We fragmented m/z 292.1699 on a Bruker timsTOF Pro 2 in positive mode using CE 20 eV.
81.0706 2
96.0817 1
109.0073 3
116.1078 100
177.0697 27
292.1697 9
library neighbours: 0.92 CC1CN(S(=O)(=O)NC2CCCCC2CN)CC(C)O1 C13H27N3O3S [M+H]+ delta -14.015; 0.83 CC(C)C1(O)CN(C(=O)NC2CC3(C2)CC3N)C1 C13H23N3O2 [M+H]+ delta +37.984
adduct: [M+H]+
neutral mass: 291.1617
candidate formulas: C20H21NO (+1.1 ppm), C12H22F5NO (+1.6 ppm), C17H22FNO2 (-2.9 ppm), C12H25N3O3S (+3.3 ppm), C13H18FN7 (+6.4 ppm); 14 CHNOPSFCl formulas within 10 ppm
formula: C12H25N3O3S
rdbe: 2
smiles: CC1CN(S(=O)(=O)NC2CCCC2CN)C(C)CO1
